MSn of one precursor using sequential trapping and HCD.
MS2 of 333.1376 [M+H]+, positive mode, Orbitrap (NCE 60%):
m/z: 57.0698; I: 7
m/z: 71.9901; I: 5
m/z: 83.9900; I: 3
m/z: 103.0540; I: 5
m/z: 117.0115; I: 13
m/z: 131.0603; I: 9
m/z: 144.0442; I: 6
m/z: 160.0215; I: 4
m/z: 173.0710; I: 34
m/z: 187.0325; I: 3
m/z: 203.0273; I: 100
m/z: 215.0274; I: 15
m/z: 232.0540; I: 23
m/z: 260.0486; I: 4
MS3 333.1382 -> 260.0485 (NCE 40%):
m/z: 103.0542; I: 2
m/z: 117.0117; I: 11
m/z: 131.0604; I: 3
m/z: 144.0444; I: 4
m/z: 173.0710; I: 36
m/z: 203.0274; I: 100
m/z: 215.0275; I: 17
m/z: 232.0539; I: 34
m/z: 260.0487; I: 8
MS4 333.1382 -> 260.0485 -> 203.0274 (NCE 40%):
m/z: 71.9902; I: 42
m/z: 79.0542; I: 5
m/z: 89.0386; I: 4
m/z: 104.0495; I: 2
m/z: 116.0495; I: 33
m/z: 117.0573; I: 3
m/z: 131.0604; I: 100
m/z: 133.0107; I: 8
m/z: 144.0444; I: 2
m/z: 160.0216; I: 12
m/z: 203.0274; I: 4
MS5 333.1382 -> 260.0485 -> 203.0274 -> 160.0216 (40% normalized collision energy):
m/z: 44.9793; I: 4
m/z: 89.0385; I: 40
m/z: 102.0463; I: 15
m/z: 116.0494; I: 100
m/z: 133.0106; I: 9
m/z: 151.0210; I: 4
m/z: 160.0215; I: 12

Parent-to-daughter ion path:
C16H21N4O2S+ -(C4H11N)-> C12H10N3O2S+ -(C2H3NO)-> C10H7N2OS+ -(CHNO)-> C9H6NS+
1. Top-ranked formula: C16H20N4O2S
2. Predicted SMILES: CC(C)(C)NC(=O)CSc1nc(=O)c(-c2ccccc2)c(N)[nH]1
